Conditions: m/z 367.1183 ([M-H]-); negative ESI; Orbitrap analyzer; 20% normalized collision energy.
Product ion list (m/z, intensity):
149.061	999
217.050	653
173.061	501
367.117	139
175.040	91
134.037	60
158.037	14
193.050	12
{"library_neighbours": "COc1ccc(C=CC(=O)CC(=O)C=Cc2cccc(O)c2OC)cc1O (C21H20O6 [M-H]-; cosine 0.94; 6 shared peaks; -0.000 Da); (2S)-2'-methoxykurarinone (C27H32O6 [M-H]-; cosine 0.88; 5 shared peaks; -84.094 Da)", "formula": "C21H20O6", "fragments": "217.050 C12H9O4-, 175.040 C10H7O3-, 173.061 C11H9O2-, 149.061 C9H9O2-, 134.037 C8H6O2-", "smiles": "COc1cc(C=CC(=O)CC(=O)C=Cc2ccc(O)c(OC)c2)ccc1O", "name": "curcumin", "main_family": "Zingiberaceae"}
